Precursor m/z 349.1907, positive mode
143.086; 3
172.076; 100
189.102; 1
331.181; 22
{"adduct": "[M+H]+", "formula": "C22H24N2O2", "neutral_losses": "H2O (water) to 331.181", "rdbe": "12", "groups": "amide, alcohol, benzene ring, indole", "smiles": "CCn1cc(C(=O)NCC2(C(O)c3ccccc3)CC2)c2ccccc21", "instrument": "Orbitrap ID-X", "collision_energy": "NCE 20%"}
